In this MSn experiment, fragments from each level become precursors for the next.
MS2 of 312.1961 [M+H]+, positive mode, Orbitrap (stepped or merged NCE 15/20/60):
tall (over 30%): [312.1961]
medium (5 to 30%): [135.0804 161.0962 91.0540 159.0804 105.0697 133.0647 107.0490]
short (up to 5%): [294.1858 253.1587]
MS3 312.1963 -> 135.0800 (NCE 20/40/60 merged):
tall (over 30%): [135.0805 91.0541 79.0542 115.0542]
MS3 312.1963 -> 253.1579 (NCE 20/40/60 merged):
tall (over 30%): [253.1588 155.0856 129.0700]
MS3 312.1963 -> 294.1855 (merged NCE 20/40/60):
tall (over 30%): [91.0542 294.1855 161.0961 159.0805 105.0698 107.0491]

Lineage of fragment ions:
C20H26NO2+ -(C11H15NO)-> C9H11O+
C20H26NO2+ -(C2H5NO)-> C18H21O+
C20H26NO2+ -(H2O)-> C20H24NO+
Question: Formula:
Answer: C20H25NO2
Question: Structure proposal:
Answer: CC12CCC3=C4CCC(=O)C=C4CCC3C1CCC2(O)CC#N
Question: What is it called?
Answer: Dienogest
